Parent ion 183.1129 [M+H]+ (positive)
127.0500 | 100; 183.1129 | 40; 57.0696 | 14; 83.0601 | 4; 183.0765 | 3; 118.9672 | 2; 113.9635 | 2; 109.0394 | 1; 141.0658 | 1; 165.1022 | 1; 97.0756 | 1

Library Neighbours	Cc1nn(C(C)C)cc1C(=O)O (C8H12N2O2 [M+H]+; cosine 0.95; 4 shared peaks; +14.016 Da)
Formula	C9H14N2O2
Smiles	CCC(C)n1ncc(C(=O)O)c1C
Instrument	Orbitrap ID-X
Collision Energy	NCE 20%
